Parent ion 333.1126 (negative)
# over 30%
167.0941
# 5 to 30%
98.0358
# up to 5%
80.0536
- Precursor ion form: [M-H]-
- Formula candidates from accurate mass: C16H19ClN4O2 (+0.7 ppm), C15H23ClO6 (+4.7 ppm), C10H19F4N4O2P (+5.1 ppm), C8H20ClFN6O5 (+9.3 ppm); 75 CHNOPSFCl formulas within 10 ppm
- Which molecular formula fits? C16H19ClN4O2
- Which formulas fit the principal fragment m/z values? 167.0941 C7H11N4O-, 98.0358 C3H4N3O-
- What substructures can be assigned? amide; benzene ring; piperidine; aryl chloride
- Compound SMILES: O=C(CCc1ccc(Cl)cc1)N1CCCC(c2nc(=O)[nH][nH]2)C1
- MS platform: Bruker timsTOF Pro 2
- Which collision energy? 60 eV
- CCS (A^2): 178.2
